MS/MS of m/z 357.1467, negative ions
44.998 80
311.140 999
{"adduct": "[M+HCOO]-", "neutral_mass": "312.1474", "formula": "C18H20N2O3", "fragments": "311.140 C18H19N2O3-", "neutral_losses": "CH2O2 (formic acid from the adduct) to 311.140", "smiles": "COCCNC(=O)c1cccc(NC(=O)Cc2ccccc2)c1", "instrument": "Orbitrap ID-X", "collision_energy": "15% (normalized)"}
